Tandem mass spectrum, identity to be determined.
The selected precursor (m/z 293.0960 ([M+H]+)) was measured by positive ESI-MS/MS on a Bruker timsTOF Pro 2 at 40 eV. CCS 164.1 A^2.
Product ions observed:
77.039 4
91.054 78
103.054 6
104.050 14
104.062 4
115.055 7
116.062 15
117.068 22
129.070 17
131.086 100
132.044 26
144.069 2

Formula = C14H16N2O3S
Smiles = CS(=O)(=O)Cc1noc(C(c2ccccc2)C2CC2)n1
